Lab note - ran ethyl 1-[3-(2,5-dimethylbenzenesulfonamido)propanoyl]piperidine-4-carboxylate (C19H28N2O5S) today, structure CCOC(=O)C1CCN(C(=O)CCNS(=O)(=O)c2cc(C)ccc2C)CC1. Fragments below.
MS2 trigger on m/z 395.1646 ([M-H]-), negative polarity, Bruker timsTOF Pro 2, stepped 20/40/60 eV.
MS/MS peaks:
{"mz": [395.1645,152.0718,184.0436,110.0615,198.1125],
 "intensity": [100.0,93.2,12.0,11.1,2.1],
 "ann": ["C19H27N2O5S-","C8H10NO2-","C8H10NO2S-","C6H8NO-","C10H16NO3-"]}
